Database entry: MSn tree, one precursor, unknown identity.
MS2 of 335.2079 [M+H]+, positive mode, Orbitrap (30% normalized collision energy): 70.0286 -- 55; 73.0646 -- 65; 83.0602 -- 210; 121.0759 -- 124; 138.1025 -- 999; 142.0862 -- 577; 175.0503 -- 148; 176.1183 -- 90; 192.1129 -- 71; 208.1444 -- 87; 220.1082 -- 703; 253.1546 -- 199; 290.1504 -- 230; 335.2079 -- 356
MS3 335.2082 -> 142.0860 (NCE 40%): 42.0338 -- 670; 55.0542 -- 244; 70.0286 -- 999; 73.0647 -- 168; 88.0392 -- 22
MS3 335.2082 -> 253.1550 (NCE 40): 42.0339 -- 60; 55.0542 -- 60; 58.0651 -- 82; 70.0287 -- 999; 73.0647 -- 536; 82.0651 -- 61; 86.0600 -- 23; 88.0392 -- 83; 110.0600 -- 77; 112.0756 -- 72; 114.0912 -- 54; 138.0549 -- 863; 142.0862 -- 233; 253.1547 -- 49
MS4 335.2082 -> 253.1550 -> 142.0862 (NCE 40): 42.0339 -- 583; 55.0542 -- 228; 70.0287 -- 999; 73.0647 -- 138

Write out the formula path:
C17H27N4O3+ -(C10H15N3O)-> C7H12NO2+
C17H27N4O3+ -(C4H6N2)-> C13H21N2O3+ -(C6H9NO)-> C7H12NO2+
FORMULA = C17H26N4O3
NAME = (4S,5S)-4-(2,2-dimethylmorpholine-4-carbonyl)-1-ethyl-5-(1-methyl-1H-imidazol-2-yl)pyrrolidin-2-one
SMILES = CCN1C(=O)CC(C(=O)N2CCOC(C)(C)C2)C1c1nccn1C
